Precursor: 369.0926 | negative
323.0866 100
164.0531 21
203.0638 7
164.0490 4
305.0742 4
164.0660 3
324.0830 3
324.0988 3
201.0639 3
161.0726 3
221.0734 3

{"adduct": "[M+HCOO]-", "formula": "C15H17FN2O3S", "smiles": "O=C1CCc2cc(C(=O)NCC3(O)CCSC3)c(F)cc2N1", "instrument": "Bruker timsTOF Pro 2", "collision_energy": "40 eV", "ccs": "184.8"}
